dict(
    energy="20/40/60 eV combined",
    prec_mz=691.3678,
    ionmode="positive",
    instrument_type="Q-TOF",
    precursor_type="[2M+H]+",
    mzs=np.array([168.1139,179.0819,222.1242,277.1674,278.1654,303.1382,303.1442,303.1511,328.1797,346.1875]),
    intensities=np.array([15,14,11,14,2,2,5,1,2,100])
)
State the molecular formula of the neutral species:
C17H23N5O3
What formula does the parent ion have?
C34H47N10O6+
Assigned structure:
CC1Cc2c(C(=O)N3CCN(Cc4ccon4)CC3)n[nH]c2C(C)O1
